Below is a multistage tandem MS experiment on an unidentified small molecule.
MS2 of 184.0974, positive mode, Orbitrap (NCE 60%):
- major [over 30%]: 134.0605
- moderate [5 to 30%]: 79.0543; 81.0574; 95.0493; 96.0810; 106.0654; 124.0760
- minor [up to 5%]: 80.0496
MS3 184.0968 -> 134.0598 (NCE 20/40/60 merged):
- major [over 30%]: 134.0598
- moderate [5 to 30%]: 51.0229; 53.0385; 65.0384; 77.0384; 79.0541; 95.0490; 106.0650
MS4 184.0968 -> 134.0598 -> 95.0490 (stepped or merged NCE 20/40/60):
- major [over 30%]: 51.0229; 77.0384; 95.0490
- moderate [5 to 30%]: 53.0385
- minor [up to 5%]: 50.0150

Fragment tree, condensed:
C9H14NO3+ -(CH6O2)-> C8H8NO+ -(C2HN)-> C6H7O+
adduct	[M+H]+
formula	C9H13NO3
class	Organoheterocyclic compounds / Pyridines and derivatives
np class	Alkaloids / Nicotinic acid alkaloids
smiles	COCc1c(CO)cnc(C)c1O
name	Ginkgotoxin
main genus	Ginkgo
